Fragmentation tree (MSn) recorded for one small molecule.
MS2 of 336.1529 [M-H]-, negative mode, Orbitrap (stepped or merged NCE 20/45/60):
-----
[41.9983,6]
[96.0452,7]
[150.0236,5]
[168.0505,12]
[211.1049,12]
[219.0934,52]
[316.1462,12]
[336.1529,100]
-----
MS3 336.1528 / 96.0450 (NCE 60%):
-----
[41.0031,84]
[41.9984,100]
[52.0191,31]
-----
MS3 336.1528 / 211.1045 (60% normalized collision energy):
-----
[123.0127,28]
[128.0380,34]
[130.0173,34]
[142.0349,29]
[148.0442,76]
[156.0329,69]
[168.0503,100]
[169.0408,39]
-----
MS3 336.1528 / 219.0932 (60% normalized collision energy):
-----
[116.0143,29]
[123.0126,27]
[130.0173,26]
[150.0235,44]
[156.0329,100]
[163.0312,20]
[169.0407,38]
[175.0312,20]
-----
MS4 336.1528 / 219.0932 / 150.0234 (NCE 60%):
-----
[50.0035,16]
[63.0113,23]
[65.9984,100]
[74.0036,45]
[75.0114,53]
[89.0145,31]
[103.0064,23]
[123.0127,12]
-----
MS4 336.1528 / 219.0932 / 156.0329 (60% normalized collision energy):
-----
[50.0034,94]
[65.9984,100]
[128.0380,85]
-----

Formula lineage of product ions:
C17H20F2N3O2-, minus C12H14F2N2O gives C5H6NO-
C17H20F2N3O2-, minus C6H7NO2 gives C11H13F2N2-
Which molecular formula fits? C17H21F2N3O2
2D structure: O=C1CCCC(C(=O)Nc2cc(F)c(F)cc2N2CCCCC2)N1
